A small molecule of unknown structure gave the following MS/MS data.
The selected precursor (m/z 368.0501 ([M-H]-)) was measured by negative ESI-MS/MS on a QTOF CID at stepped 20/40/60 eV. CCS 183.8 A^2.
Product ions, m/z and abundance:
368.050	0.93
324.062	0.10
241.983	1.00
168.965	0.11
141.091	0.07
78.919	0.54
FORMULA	C16H20BrNO4
GROUPS	carboxylic acid, amide, benzene ring, aryl bromide
SMILES	O=C(O)CN(Cc1cccc(Br)c1)C(=O)CC1CCOCC1
